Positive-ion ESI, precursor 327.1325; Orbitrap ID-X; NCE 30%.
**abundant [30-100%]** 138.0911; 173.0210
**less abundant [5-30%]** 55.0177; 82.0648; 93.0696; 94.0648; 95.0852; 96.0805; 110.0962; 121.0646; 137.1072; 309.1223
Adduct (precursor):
[M+H]+
What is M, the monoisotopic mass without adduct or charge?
326.1242
Write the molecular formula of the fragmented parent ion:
C16H18F3N2O2+
What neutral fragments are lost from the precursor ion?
H2O (water) to 309.1223
Candidate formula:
C16H17F3N2O2
State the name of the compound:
3-(difluoromethyl)-2-fluoro-N-{6-oxo-5-azaspiro[3.5]nonan-9-yl}benzamide
Structure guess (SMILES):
C(F)(F)c1cccc(C(=O)NC2CCC(=O)NC23CCC3)c1F
